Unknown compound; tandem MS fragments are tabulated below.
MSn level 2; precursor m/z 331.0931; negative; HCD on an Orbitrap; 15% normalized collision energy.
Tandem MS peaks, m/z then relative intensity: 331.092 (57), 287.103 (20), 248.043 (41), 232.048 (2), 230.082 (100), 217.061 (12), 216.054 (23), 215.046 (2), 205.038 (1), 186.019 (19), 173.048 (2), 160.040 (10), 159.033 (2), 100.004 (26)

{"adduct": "[M-H]-", "formula": "C16H16N2O6", "smiles": "O=C(O)CNC(=O)c1c(O)c2ccccc2n(OCC2CC2)c1=O", "name": "Desidustat"}
